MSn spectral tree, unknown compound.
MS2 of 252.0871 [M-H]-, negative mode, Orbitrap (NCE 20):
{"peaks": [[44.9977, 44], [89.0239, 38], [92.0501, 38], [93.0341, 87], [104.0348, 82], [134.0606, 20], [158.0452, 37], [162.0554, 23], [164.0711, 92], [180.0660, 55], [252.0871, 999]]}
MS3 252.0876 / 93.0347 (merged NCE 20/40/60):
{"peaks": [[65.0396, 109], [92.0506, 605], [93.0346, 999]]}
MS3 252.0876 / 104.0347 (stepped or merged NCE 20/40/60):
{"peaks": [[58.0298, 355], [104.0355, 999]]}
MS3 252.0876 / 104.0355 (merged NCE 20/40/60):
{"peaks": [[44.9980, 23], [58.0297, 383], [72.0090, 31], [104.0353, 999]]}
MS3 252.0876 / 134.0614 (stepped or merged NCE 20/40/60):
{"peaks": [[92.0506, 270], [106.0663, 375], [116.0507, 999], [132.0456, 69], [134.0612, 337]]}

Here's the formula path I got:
C12H14NO5-, minus C6H9NO4 gives C6H5O-
C12H14NO5-, minus C9H8O2 gives C3H6NO3-
C12H14NO5-, minus C9H8O2 gives C3H6NO3-
C12H14NO5-, minus C4H6O4 gives C8H8NO-
1. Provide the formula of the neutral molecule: C12H15NO5
2. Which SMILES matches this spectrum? CC(Oc1ccccc1)C(=O)NCC(O)C(=O)O
